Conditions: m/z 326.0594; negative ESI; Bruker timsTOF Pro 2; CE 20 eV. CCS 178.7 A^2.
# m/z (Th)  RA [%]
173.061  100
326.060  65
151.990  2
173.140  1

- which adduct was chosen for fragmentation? [M-H]-
- Which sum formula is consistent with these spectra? C18H14ClNO3
- Canonical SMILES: Cc1ccc2c(=O)cc(C(=O)Nc3ccc(Cl)cc3)oc2c1C
